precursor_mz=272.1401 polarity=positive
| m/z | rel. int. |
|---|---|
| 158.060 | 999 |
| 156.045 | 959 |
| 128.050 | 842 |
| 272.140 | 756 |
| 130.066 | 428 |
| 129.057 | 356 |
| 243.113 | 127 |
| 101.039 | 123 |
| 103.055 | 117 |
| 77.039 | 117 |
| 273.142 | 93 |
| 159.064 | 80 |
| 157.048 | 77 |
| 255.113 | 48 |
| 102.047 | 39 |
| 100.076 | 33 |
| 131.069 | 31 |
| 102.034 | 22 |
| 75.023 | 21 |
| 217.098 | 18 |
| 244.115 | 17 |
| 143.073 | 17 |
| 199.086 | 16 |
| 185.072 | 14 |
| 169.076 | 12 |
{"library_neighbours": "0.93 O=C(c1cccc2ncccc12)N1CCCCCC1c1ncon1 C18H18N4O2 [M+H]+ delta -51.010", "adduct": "[M+H]+", "neutral_mass": "271.1321", "candidate_formulas": "C9H23Cl2N5 (-0.8 ppm), C12H18FN3O3 (-1.5 ppm), C15H17N3O2 (+2.8 ppm), C13H22NO3P (-3.3 ppm); 18 CHNOPSFCl formulas within 10 ppm", "formula": "C15H17N3O2", "smiles": "c1cnc2cccc(C(=O)N3CCOC(CN)C3)c2c1", "instrument": "Bruker timsTOF Pro 2", "collision_energy": "20/40/60 eV combined"}
